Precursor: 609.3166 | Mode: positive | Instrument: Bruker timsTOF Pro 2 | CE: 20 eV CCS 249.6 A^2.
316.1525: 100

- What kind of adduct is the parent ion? [2M+Na]+
- What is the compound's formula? C16H23NO4
- Deduce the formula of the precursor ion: C32H46N2NaO8+
